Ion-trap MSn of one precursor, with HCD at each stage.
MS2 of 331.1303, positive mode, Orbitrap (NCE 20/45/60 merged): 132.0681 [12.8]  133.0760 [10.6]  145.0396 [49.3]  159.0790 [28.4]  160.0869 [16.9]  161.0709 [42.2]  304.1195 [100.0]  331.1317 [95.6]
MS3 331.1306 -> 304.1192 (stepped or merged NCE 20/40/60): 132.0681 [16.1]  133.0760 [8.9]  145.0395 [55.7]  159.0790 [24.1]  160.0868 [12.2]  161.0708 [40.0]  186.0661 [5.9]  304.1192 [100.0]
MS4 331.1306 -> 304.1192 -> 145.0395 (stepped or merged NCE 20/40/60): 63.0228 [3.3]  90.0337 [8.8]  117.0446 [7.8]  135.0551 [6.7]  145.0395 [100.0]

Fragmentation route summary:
C18H15N6O+ -(CHN)-> C17H14N5O+
Question: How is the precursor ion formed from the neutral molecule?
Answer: [M+H]+
Question: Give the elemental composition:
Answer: C18H14N6O
Question: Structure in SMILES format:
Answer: O=C(Nc1ccc(-n2ccnc2)cc1)c1ccc(-n2cnnc2)cc1
